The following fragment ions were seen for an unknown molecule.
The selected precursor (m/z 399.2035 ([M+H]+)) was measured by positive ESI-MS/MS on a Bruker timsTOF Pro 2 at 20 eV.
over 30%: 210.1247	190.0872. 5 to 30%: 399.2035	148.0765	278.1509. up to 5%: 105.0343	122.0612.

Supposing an [M+H]+ ion, M works out to 399.2035 - 1.0073 = 398.1962 Da.
Searched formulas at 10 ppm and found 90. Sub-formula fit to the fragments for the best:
C14H26N10O2S +0.3 ppm, 100%
C18H27FN4O5 -0.8 ppm, 100%
C21H26N4O4 +2.1 ppm, 100%
Tied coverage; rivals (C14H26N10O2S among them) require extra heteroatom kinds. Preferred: C21H26N4O4, +2.1 ppm, RDBE 11.
Consistent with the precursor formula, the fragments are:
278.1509 C14H20N3O3+, loss of C7H7NO
210.1247 C10H16N3O2+, loss of C11H11NO2
190.0872 C11H12NO2+, loss of C10H15N3O2
148.0765 C9H10NO+, loss of C12H17N3O3
105.0343 C7H5O+, loss of C14H22N4O3; benzoyl
Candidate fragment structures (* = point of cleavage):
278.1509 *C(C)CC(=O)N1CCC(NC(=O)c2cc(C)on2)CC1
210.1247 *N1CCC(NC(=O)c2cc(C)on2)CC1
190.0872 *C(=O)CC(C)NC(=O)c1ccccc1
148.0765 *C(C)NC(=O)c1ccccc1
Verdict: CC(CC(=O)N1CCC(NC(=O)c2cc(C)on2)CC1)NC(=O)c1ccccc1 (formula C21H26N4O4).
